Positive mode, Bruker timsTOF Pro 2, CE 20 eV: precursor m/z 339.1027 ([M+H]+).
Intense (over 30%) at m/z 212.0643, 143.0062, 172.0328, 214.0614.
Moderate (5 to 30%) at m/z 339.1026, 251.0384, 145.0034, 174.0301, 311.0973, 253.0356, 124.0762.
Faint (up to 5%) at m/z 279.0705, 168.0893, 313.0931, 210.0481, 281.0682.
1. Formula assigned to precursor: C15H17ClFN4O2+
2. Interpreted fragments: 212.0643 C11H12ClFN+; 210.0481 C11H10ClFN+; 172.0328 C8H8ClFN+; 143.0062 C7H5ClF+
3. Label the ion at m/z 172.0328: C8H8ClFN+
4. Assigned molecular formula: C15H16ClFN4O2
5. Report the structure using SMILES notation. c1cc(F)cc(CN2CCC(n3cc(C(=O)OC)nn3)C2)c1Cl
6. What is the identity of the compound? methyl 1-{1-[(2-chloro-5-fluorophenyl)methyl]pyrrolidin-3-yl}-1H-1,2,3-triazole-4-carboxylate
